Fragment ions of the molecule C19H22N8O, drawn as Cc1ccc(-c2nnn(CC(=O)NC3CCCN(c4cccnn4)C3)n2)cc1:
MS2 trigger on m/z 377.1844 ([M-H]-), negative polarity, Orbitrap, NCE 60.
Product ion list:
MZ          norm. int.
116.0501    100
131.0609    44
159.0671    7
41.9981     6
103.0548    5
